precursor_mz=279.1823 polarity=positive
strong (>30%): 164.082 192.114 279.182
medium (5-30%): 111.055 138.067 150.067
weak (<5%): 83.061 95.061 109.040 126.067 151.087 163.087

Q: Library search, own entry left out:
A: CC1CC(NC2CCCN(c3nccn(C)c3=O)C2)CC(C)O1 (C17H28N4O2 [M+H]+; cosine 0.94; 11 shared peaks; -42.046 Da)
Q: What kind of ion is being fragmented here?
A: [M+H]+
Q: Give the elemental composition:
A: C14H22N4O2
Q: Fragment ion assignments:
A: 192.114 C10H14N3O+; 164.082 C8H10N3O+; 138.067 C6H8N3O+
Q: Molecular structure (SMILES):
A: O1CCC(NC2CCCN(c3nccn(C)c3=O)C2)C1
Q: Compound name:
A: 1-methyl-3-{3-[(oxolan-3-yl)amino]piperidin-1-yl}-1,2-dihydropyrazin-2-one
Q: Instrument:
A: Bruker timsTOF Pro 2
Q: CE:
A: stepped 20/40/60 eV
Q: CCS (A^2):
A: 162.3
